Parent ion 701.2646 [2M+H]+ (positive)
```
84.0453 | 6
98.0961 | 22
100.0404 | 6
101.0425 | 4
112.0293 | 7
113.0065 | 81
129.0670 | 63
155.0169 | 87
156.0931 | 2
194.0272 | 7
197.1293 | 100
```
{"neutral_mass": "350.1300", "formula": "C17H22N2O4S", "fragments": "197.1293 C10H17N2O2+, 155.0169 C7H7O2S+, 129.0670 C5H9N2O2+", "name": "3-[(1-cyclopentyl-5-oxopyrrolidin-3-yl)formamido]-3-(thiophen-2-yl)propanoic acid", "smiles": "O=C(O)CC(NC(=O)C1CC(=O)N(C2CCCC2)C1)c1cccs1", "instrument": "Bruker timsTOF Pro 2", "collision_energy": "60 eV", "ccs": "263.8"}
